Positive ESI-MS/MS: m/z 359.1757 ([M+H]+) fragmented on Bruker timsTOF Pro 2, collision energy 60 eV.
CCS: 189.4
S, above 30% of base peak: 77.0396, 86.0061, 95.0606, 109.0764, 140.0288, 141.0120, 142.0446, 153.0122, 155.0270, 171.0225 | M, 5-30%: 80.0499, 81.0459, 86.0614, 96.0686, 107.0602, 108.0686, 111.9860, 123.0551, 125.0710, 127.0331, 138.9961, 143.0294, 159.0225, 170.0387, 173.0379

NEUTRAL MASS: 358.1675
FORMULA: C15H26N4O4S
SMILES: CCC(C)NC(=O)Cn1nc(C)c(S(=O)(=O)N2CCOCC2)c1C
